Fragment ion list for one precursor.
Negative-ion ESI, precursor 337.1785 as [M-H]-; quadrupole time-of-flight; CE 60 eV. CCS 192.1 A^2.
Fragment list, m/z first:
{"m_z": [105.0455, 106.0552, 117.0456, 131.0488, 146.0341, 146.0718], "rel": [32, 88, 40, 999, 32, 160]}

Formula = C18H22N6O
Smiles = CN1C(=O)CC(CNc2nc3ccccc3n2C)C1c1nccn1C
